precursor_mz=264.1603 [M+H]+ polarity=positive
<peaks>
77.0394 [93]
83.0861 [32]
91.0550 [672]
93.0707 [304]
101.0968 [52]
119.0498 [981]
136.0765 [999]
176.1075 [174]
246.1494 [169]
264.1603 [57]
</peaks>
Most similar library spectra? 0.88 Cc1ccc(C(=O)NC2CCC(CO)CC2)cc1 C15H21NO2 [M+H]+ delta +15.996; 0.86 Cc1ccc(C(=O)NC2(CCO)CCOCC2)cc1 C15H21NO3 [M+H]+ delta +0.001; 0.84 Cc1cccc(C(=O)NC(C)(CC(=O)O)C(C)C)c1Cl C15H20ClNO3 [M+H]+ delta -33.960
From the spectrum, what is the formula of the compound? C15H21NO3
Assigned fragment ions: 176.1075 C11H14NO+; 136.0765 C8H10NO+; 119.0498 C8H7O+; 93.0707 C7H9+; 91.0550 C7H7+
Signature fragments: 77.0394 = phenyl
Annotation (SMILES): Cc1cccc(C(=O)NC(C)(C)C(C)(C)C(=O)O)c1
Instrument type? Bruker timsTOF Pro 2
Energy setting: stepped 20/40/60 eV
CCS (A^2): 161.1
